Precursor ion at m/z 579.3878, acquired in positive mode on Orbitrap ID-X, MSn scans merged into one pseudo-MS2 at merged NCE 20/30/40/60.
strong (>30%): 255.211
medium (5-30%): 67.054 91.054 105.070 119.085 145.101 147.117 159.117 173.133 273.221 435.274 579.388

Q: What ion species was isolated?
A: [M+H]+
Q: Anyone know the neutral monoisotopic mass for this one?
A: 578.3819
Q: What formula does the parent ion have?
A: C33H55O8+
Q: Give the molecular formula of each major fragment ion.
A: 273.221 C19H29O+; 255.211 C19H27+; 173.133 C13H17+; 159.117 C12H15+; 147.117 C11H15+; 145.101 C11H13+; 105.070 C8H9+; 91.054 C7H7+
Q: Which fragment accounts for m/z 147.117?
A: C11H15+
Q: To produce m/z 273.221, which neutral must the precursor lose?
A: C14H26O7
Q: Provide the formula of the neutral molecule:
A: C33H54O8
Q: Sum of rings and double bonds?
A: 7
Q: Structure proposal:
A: CC1CCC2(OC1)OC1CC3C4CCC5CC(OC6OC(CO)C(O)C(O)C6O)CCC5(C)C4CCC3(C)C1C2C
Q: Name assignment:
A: TIMOSAPONIN A1
